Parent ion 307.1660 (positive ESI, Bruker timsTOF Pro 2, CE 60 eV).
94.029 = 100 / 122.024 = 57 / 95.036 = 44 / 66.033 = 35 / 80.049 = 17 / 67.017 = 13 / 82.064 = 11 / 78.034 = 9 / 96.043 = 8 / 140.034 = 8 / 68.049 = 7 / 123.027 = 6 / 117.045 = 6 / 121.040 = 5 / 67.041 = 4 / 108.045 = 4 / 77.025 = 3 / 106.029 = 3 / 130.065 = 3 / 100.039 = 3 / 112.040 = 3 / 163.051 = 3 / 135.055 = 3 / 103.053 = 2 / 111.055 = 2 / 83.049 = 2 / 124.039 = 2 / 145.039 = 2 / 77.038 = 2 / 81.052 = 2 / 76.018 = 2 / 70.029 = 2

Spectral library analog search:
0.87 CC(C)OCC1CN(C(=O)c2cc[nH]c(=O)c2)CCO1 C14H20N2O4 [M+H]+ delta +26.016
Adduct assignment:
[M+H]+
Which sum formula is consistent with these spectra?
C16H22N2O4
Substructure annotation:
amide; alcohol; methoxy; pyridine; pyrrolidine
Please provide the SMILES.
C1CCC1Oc1cc(C(=O)N2CC(OC)CC2CO)ccn1
